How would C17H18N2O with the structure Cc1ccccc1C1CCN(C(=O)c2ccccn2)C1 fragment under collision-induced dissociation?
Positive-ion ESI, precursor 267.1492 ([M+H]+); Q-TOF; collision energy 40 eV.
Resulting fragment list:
78.034,100 106.029,37 105.070,27 130.078,20 145.102,17
117.070,14 135.056,9 91.055,9
Collision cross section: 164.3
